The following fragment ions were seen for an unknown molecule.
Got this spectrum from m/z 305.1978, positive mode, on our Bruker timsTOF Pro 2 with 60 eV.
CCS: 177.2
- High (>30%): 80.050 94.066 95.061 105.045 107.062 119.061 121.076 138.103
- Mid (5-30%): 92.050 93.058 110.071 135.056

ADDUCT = [M+H]+
NEUTRAL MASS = 304.1899
FRAGMENTS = 138.103 C7H12N3+, 121.076 C7H9N2+, 119.061 C7H7N2+, 107.062 C6H7N2+, 105.045 C6H5N2+, 95.061 C5H7N2+, 94.066 C6H8N+, 80.050 C5H6N+
FORMULA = C16H24N4O2
GROUPS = amide; lactam; pyrazole
SMILES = C=C(C)CNC(=O)C1CCC(=O)N(CC)C1c1cnn(C)c1
